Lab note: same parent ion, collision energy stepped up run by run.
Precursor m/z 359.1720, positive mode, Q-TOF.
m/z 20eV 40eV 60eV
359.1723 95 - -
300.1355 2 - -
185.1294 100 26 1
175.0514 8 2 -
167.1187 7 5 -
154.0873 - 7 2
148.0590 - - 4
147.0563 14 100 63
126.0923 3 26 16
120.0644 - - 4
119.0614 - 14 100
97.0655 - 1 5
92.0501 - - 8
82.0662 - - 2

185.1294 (C9H17N2O2+) rules the low-energy spectrum, and 119.0614 (C7H7N2+) rules the high-energy one.
Adduct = [M+H]+
Fragments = 185.1294 C9H17N2O2+; 147.0563 C8H7N2O+; 126.0923 C7H12NO+; 119.0614 C7H7N2+
Formula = C18H22N4O4
Smiles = CNC(=O)C12CCOCC1CN(C(=O)Cn1c(=O)[nH]c3ccccc31)C2
